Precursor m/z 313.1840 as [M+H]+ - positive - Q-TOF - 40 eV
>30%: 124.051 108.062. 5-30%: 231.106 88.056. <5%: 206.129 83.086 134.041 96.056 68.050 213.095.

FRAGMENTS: 231.106 C9H13F2N4O+; 206.129 C11H16N3O+; 134.041 C5H6F2NO+; 124.051 C5H6N3O+; 108.062 C4H8F2N+; 88.056 C4H7FN+; 83.086 C6H11+
FORMULA: C15H22F2N4O
RDBE: 6
GROUPS: urea, pyrrolidine, pyrazole
SMILES: Cc1cc(NC(=O)N2CCC(F)(F)C2)nn1C1CCCCC1
NAME: N-(1-cyclohexyl-5-methyl-1H-pyrazol-3-yl)-3,3-difluoropyrrolidine-1-carboxamide
